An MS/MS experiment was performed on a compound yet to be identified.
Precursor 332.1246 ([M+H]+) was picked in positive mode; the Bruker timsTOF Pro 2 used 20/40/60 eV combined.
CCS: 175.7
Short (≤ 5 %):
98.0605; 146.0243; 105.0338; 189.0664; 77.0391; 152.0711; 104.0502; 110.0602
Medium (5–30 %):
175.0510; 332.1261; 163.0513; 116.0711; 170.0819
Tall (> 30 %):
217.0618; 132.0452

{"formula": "C16H17N3O5", "smiles": "O=C(O)C1CCN(C(=O)CCn2c(=O)[nH]c(=O)c3ccccc32)C1"}
